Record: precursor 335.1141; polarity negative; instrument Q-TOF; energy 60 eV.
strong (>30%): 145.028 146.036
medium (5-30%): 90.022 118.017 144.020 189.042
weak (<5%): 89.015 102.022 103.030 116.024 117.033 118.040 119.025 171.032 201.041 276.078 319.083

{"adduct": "[M-H]-", "neutral_mass": "336.1222", "formula": "C18H16N4O3", "rdbe": "13", "smiles": "COc1cccc2c1CCC2NC(=O)c1cc2c(=O)[nH]cnc2cn1", "name": "N-(4-methoxy-2,3-dihydro-1H-inden-1-yl)-4-oxo-3H,4H-pyrido[3,4-d]pyrimidine-6-carboxamide"}
